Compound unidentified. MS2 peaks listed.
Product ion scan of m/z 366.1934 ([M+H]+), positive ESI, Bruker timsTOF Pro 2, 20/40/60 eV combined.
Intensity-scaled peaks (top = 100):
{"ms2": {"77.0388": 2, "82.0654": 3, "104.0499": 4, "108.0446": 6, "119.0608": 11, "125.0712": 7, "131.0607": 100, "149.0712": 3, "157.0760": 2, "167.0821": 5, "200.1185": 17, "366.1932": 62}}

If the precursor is [M+H]+, then M = 366.1934 - 1.0073 = 365.1861 Da.
Tolerance 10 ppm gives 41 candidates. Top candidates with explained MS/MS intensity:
C17H24FN5O3 -0.5 ppm, 100%
C18H28N3O3P -1.9 ppm, 100%
C19H28ClN3O2 -2.4 ppm, 100%
C20H23N5O2 +2.6 ppm, 100%
Candidate C20H23N5O2 preferred (+2.6 ppm, RDBE 12); candidates such as C17H24FN5O3 achieve the same coverage only with more heteroatom kinds.
Fragment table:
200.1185 C12H14N3+, loss of C8H10N2O2
131.0607 C8H7N2+, loss of C12H17N3O2
125.0712 C6H9N2O+, loss of C14H15N3O
119.0608 C7H7N2+, loss of C13H17N3O2
108.0446 C6H6NO+, loss of C14H18N4O
Possible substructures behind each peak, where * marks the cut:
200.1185 *C1CCN(Cc2cccc3nccn23)C1
131.0607 *Cc1cccc2nccn12
125.0712 *NCc1cc(O*)ccn1
119.0608 *c1cccc2nccn12
The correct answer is N-[(4-{[1-({imidazo[1,2-a]pyridin-5-yl}methyl)pyrrolidin-3-yl]oxy}pyridin-2-yl)methyl]acetamide, C20H23N5O2, SMILES CC(=O)NCc1cc(OC2CCN(Cc3cccc4nccn34)C2)ccn1.
